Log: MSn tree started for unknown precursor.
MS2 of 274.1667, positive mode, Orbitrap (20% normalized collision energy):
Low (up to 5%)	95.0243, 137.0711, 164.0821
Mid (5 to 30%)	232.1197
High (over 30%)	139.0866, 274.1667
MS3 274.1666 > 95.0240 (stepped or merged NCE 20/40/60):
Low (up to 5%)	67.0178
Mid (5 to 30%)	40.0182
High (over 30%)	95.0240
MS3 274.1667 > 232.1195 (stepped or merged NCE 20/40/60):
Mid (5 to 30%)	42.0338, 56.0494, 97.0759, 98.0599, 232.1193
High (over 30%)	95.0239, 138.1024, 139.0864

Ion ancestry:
C14H20N5O+ -(C10H17N3)-> C4H3N2O+
C14H20N5O+ -(C3H6)-> C11H14N5O+
Adduct: [M+H]+
Formula: C14H19N5O
Smiles: CCc1cc(NC(=O)c2ccnn2C(C)C)nc(C)n1
